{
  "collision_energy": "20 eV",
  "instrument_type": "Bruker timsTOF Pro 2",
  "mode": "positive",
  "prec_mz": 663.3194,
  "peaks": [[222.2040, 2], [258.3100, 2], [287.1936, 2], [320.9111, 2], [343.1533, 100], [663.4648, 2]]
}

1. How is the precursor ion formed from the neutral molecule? [2M+Na]+
2. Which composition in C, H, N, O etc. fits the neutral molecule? C19H20N4O
3. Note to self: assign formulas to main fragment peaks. 343.1533 C19H20N4NaO+
